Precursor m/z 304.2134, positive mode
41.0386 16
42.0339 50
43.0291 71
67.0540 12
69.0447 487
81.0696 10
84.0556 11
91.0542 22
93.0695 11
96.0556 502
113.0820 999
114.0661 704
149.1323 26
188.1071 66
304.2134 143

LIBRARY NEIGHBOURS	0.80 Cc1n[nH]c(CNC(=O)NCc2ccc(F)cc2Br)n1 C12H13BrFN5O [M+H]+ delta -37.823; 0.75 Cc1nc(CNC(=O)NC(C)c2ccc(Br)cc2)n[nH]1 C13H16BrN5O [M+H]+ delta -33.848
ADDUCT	[M+H]+
FORMULA	C16H25N5O
NAME	1-[(adamantan-2-yl)methyl]-3-[(1-methyl-1H-1,2,4-triazol-3-yl)methyl]urea
SMILES	Cn1cnc(CNC(=O)NCC2C3CC4CC(C3)CC2C4)n1
INSTRUMENT	Orbitrap ID-X, MSn scans merged into one pseudo-MS2
COLLISION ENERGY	stepped or merged NCE 15/20/30/40/60
